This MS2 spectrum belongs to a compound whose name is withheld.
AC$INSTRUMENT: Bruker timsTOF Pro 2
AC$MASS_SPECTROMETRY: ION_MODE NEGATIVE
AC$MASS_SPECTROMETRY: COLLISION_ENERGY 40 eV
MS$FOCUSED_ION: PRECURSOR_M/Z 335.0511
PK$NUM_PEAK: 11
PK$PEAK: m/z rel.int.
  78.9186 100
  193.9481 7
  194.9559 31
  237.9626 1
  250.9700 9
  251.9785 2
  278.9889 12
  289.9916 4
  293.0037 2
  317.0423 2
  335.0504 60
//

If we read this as [M-H]-, the neutral should be 335.0511 + 1.0073 = 336.0584 Da.
Elemental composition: C14H17BrN4O, -0.6 ppm, RDBE 8.
Taking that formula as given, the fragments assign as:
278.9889 C10H8BrN4O-, loss of C4H8
250.9700 C9H6BrN3O-, loss of C5H10N
194.9559 C7H4BrN2-, loss of C7H12N2O
193.9481 C7H3BrN2-, loss of C7H13N2O
78.9186 Br-, loss of C14H16N4O; bromide
Q: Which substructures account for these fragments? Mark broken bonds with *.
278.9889 *C(CN)N(*)C(=O)c1cc(Br)cc2[nH]cnc12
250.9700 *N(C)C(=O)c1cc(Br)cc2[nH]cnc12
194.9559 *c1cc(Br)cc2[nH]cnc12
193.9481 *c1cc(Br)cc2[nH]cnc12
Spectrum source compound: CN(C(=O)c1cc(Br)cc2[nH]cnc12)C(CN)C1CC1, C14H17BrN4O.
